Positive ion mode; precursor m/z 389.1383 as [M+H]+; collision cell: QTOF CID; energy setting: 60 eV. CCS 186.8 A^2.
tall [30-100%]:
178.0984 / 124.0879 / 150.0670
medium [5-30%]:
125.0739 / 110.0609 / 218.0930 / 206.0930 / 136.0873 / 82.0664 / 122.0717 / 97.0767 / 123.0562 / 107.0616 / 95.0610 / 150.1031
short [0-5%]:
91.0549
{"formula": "C19H21ClN4O3", "smiles": "CCc1ncc(NC(=O)C2CC(=O)N(CCOc3ccccc3Cl)C2)cn1", "name": "1-[2-(2-chlorophenoxy)ethyl]-N-(2-ethylpyrimidin-5-yl)-5-oxopyrrolidine-3-carboxamide"}
